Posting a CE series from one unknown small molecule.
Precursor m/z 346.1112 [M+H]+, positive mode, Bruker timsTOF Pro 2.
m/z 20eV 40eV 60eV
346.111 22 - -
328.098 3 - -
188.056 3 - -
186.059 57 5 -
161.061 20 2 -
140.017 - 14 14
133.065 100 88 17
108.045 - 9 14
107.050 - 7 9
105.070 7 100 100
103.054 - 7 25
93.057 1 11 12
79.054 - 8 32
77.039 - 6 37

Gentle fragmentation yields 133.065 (C9H9O+) as the main ion, while stronger fragmentation makes 105.070 (C8H9+) the main ion.
fragments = 186.059 C8H12NO2S+, 161.061 C10H9O2+, 140.017 C6H6NOS+, 133.065 C9H9O+, 105.070 C8H9+, 103.054 C8H7+, 93.057 C6H7N+, 79.054 C6H7+
formula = C18H19NO4S
smiles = c1ccc2c(c1)OCC(C(=O)Nc1ccc(S(=O)(=O)CC)cc1)C2
